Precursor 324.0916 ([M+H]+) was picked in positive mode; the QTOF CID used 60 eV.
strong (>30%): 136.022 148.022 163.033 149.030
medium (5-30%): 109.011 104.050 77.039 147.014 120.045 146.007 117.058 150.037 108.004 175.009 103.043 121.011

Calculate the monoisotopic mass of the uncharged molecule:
323.0841
Candidate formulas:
C10H12F3N5O4 (+0.6 ppm), C16H13N5OS (+0.8 ppm), C14H20Cl2FNO2 (-3.7 ppm), C15H18ClN3OS (-4.9 ppm); 65 CHNOPSFCl formulas within 10 ppm
From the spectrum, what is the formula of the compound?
C16H13N5OS
Precursor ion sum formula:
C16H14N5OS+
Determine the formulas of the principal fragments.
163.033 C8H7N2S+, 149.030 C8H7NS+, 148.022 C8H6NS+, 136.022 C7H6NS+, 77.039 C6H5+
Which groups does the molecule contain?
amide; benzene ring; thiazole
SMILES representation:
n1nc2ccccc2n1CC(=O)NCc1nc2ccccc2s1
